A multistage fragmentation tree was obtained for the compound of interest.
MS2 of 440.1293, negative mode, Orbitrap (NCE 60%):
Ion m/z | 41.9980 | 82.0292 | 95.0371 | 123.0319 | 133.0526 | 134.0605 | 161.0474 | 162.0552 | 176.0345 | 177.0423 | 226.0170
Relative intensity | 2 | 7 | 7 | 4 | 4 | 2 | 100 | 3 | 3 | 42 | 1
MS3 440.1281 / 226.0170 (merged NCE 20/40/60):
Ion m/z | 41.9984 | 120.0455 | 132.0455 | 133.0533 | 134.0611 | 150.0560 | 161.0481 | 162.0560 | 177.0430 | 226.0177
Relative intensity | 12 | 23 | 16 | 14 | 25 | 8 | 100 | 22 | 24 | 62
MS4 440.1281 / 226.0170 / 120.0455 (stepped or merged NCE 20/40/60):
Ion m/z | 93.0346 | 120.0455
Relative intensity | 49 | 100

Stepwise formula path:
C22H22N3O5S-, minus C13H14N2O gives C9H8NO4S-, minus C2H2O3S gives C7H6NO-
Selected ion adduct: [M-H]-. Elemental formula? C22H23N3O5S. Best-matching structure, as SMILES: Cc1cc2c(cc1S(=O)(=O)N1CCCC1C(=O)N1CCc3ccccc31)OCC(=O)N2. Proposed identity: 7-{[2-(2,3-DIHYDRO-1H-INDOLE-1-CARBONYL)PYRROLIDIN-1-YL]SULFONYL}-6-METHYL-3,4-DIHYDRO-2H-1,4-BENZOXAZIN-3-ONE.
